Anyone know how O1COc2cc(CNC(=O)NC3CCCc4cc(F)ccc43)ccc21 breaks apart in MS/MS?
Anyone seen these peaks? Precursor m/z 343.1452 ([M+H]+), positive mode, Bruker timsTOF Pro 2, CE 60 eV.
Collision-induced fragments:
strong (>30%): 109.0453 135.0448 149.0764
medium (5-30%): 77.0394 105.0340 129.0699 134.0530 147.0611
